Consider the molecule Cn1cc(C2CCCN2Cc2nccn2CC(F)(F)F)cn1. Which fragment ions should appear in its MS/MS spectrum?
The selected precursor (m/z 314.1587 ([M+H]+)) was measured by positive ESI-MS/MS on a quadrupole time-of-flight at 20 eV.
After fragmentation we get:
mz: 164.1191, int: 100 C9H14N3+;
mz: 232.1065, int: 42 C10H13F3N3+;
mz: 314.1595, int: 19 C14H19F3N5+;
mz: 163.0485, int: 16 C6H6F3N2+;
mz: 151.0485, int: 12 C5H6F3N2+;
mz: 95.0608, int: 11 C5H7N2+;
mz: 135.0923, int: 10 C8H11N2+
Ion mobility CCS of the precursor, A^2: 166.3
